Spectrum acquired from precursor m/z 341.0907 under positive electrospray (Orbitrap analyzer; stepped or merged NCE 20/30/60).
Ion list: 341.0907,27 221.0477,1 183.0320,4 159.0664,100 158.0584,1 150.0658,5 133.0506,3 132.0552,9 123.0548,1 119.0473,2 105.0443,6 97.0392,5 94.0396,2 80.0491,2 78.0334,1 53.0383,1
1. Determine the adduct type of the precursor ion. [M+H]+
2. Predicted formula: C16H13ClN6O
3. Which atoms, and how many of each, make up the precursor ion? C16H14ClN6O+
4. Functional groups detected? nitrile; benzene ring; aryl chloride
5. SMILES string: c12ccc(Cl)cc1nc(N(C)C1CN(c3nccnc3C#N)C1)o2
